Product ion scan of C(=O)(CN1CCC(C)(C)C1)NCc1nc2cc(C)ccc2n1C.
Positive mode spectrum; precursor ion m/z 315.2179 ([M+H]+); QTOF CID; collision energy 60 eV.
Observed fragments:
mass: 112.1129, 159.0928, 147.0925, 174.1035, 106.0658, 117.0584, 144.0692, 132.0687, 91.0551, 133.0769, 83.0864, 79.0550, 146.0850, 158.0844, 70.0664, 143.0609
relative abundance: 1000, 502, 477, 358, 191, 117, 78, 70, 66, 61, 54, 52, 51, 46, 42, 40
CCS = 184.8
